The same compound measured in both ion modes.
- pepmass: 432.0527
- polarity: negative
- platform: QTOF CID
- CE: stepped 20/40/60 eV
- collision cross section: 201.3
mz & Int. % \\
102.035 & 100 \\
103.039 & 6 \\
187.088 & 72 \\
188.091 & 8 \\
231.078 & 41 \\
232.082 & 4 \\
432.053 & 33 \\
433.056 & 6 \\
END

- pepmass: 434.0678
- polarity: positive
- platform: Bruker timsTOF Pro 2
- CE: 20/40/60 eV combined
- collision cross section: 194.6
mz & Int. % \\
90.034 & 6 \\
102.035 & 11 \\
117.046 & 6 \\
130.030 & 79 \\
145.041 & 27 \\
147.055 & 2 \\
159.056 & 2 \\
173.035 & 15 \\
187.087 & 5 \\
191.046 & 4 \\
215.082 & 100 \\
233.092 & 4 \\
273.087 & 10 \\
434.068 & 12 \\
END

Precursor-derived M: 433.0600 from 432.0527 as [M-H]-, 433.0605 from 434.0678 as [M+H]+.
Proposed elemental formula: C20H17Cl2N3O4
Q: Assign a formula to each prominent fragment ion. from the [M+H]+ precursor, 273.087 C14H13N2O4+; 215.082 C12H11N2O2+; 173.035 C9H5N2O2+; 130.030 C8H4NO+; 117.046 C7H5N2+
Elucidated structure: CCCn1nc(C(=O)OCC(=O)Nc2c(Cl)cccc2Cl)c2ccccc2c1=O
